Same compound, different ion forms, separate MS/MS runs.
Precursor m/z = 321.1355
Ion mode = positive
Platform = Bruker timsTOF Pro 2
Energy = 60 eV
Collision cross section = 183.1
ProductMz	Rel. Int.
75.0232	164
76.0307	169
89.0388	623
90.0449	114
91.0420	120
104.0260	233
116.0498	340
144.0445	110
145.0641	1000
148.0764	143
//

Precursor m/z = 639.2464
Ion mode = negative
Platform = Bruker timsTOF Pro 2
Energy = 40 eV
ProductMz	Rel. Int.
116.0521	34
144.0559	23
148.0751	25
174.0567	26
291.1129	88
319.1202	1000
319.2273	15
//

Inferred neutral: 320.1282 from 321.1355 as [M+H]+, 320.1268 from 639.2464 as [2M-H]-
1. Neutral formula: C18H16N4O2
2. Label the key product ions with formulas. from the [2M-H]- precursor, 319.1202 C18H15N4O2-; 116.0521 C8H6N-
3. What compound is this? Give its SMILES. O=C(c1ccc(-n2ccnn2)cc1)N1CCCc2cccc(O)c21
4. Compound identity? 1-[4-(1H-1,2,3-triazol-1-yl)benzoyl]-1,2,3,4-tetrahydroquinolin-8-ol
